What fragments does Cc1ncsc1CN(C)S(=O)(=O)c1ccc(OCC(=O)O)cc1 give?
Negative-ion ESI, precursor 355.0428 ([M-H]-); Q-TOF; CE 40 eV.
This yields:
155.9888:100[C6H4O3S-] 108.0223:92 297.0379:71[C12H13N2O3S2-] 92.0268:37[C6H4O-] 185.0157:19 121.0542:17 93.0350:13[C6H5O-] 120.0446:4 91.9805:3[CH2NO2S-]
CCS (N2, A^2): 173.3
